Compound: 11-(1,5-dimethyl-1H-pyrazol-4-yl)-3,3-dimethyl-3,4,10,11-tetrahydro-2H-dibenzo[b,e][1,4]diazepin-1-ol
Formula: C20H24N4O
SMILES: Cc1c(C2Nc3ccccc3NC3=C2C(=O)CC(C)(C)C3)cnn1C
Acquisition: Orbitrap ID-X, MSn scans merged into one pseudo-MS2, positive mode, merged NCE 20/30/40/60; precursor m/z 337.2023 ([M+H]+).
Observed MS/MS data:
77.038 [2] 92.049 [4] 116.049 [3] 119.060 [4] 129.045 [3] 130.065 [6] 133.076 [10] 145.052 [3] 156.068 [7] 157.076 [26] 185.071 [53] 241.134 [100]
